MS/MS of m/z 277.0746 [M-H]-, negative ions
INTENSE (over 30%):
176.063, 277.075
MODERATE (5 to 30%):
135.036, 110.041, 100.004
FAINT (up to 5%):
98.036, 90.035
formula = C12H11FN4O3
smiles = Cc1nc(C(=O)NCC(=O)O)nn1-c1ccc(F)cc1
name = 2-{[1-(4-fluorophenyl)-5-methyl-1H-1,2,4-triazol-3-yl]formamido}acetic acid
instrument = Bruker timsTOF Pro 2
collision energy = 20/40/60 eV combined
ccs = 176.9
